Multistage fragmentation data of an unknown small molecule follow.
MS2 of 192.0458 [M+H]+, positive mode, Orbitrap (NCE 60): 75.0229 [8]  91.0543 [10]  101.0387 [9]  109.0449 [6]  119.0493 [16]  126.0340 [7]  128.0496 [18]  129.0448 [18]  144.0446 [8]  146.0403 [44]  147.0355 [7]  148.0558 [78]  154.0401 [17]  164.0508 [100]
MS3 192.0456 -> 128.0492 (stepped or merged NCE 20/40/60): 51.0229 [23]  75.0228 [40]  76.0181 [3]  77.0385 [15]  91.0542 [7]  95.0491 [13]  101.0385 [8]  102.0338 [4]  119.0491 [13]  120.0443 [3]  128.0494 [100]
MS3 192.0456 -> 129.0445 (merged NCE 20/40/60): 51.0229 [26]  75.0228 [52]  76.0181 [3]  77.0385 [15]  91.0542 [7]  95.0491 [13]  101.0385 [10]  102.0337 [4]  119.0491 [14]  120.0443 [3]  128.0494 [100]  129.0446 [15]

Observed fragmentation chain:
C10H7FNO2+ -(CHFO2)-> C9H6N+
1. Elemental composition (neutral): C10H6FNO2
2. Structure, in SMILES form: O=C(O)c1cnc2ccc(F)cc2c1
